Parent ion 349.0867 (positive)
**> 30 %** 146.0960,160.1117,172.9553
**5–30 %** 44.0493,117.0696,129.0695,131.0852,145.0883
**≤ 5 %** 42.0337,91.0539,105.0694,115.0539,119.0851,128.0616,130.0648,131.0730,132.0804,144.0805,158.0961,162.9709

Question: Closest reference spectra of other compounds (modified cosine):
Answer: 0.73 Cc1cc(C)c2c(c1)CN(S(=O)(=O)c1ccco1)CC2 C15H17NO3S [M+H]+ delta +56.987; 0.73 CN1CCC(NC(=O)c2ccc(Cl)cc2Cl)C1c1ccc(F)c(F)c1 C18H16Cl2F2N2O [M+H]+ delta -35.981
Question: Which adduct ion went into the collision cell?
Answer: [M+H]+
Question: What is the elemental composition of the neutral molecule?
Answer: C18H18Cl2N2O
Question: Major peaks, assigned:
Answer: 172.9553 C7H3Cl2O+, 160.1117 C11H14N+, 146.0960 C10H12N+, 145.0883 C10H11N+, 131.0852 C10H11+, 129.0695 C10H9+, 117.0696 C9H9+, 44.0493 C2H6N+
Question: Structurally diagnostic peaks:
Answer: 91.0539 = benzyl/tropylium
Question: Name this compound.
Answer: BPR1M97
Question: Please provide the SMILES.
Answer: CN1CCc2ccccc2C1CNC(=O)c1ccc(Cl)c(Cl)c1
Question: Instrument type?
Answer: Orbitrap ID-X
Question: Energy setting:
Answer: 60% (normalized)
